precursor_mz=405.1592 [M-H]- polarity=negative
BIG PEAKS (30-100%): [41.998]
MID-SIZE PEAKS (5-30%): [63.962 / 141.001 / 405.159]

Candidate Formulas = C14H26F4N4O3S (+0.7 ppm), C19H26N4O4S (-2.5 ppm), C17H31ClF3O3P (+3.3 ppm), C27H22N2O2 (-4.1 ppm); 71 CHNOPSFCl formulas within 5 ppm
Formula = C19H26N4O4S
Name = 3-[2-(BENZENESULFONYL)ETHYL]-N-[2-(4-METHYLPIPERIDIN-1-YL)ETHYL]-1,2,4-OXADIAZOLE-5-CARBOXAMIDE
Smiles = CC1CCN(CCNC(=O)c2nc(CCS(=O)(=O)c3ccccc3)no2)CC1
Instrument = Orbitrap ID-X, MSn scans merged into one pseudo-MS2
Collision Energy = merged NCE 15/20/40/60
